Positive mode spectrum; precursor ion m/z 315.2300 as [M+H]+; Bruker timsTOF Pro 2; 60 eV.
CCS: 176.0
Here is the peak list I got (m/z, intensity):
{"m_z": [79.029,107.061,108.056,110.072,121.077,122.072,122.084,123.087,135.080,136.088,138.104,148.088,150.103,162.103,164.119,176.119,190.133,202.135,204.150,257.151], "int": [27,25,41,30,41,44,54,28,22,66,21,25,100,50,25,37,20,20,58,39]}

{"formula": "C17H26N6", "smiles": "CC(C)c1nccc(N2CCC(c3nncn3C(C)C)CC2)n1"}
